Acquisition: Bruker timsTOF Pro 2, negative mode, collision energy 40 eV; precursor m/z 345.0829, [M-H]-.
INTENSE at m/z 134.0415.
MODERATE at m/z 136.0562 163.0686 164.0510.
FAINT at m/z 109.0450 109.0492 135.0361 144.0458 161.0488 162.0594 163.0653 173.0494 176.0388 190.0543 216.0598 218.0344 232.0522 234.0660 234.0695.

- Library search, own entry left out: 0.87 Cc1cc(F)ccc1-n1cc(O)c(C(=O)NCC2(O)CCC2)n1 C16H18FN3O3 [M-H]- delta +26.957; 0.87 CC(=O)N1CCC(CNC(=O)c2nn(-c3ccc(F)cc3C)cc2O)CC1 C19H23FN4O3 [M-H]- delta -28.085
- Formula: C16H15FN4O2S
- For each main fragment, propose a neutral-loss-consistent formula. 163.0686 C9H8FN2-
- Proposed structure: Cc1cc(F)ccc1-n1cc(O)c(C(=O)NCCc2cscn2)n1
- Identity: 1-(4-fluoro-2-methylphenyl)-4-hydroxy-N-[2-(1,3-thiazol-4-yl)ethyl]-1H-pyrazole-3-carboxamide
